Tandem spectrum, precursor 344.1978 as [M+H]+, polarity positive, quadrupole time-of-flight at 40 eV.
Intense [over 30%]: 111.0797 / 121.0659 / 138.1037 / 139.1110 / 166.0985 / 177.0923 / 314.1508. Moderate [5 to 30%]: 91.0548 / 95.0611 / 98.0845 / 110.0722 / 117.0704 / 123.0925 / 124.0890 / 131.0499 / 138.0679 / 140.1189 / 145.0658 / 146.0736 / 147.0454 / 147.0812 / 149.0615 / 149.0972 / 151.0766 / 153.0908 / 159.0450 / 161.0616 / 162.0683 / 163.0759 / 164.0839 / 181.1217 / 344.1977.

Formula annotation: C19H25N3O3. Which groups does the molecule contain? amide; methoxy; benzene ring; pyrazole. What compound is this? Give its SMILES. CCn1nc(C)c(NC(=O)C2CC2c2cc(OC)ccc2OC)c1C.
